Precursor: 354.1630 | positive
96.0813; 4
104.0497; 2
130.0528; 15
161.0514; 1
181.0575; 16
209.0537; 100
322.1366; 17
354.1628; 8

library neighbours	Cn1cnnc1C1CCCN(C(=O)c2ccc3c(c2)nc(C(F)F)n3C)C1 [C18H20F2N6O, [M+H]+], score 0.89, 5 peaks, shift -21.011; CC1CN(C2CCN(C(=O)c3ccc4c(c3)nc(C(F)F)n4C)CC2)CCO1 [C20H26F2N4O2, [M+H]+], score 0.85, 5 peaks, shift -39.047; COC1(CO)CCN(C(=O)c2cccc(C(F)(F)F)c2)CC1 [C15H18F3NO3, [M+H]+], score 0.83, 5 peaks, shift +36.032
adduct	[M+H]+
formula	C17H21F2N3O3
fragments	322.1366 C16H18F2N3O2+, 209.0537 C10H7F2N2O+, 181.0575 C9H7F2N2+, 130.0528 C8H6N2+, 96.0813 C6H10N+
smiles	COC1(CO)CCCN(C(=O)c2ccc3c(c2)nc(C(F)F)n3C)C1
instrument	Bruker timsTOF Pro 2
collision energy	stepped 20/40/60 eV
ccs	183.2
